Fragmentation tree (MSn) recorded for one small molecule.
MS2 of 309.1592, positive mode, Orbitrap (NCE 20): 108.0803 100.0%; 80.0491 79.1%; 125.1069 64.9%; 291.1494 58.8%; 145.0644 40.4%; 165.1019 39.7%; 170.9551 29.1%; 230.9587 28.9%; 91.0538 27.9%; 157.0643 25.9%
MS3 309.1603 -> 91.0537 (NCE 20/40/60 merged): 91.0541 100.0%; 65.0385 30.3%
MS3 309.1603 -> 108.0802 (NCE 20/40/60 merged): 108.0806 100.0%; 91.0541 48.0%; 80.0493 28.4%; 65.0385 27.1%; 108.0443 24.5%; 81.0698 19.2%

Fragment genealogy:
C19H21N2O2+ -(C12H14N2O2)-> C7H7+
C19H21N2O2+ -(C12H11NO2)-> C7H10N+
adduct	[M+H]+
formula	C19H20N2O2
smiles	c12ccccc1ccc(OCC(=O)NN=CC1CC=CCC1)c2
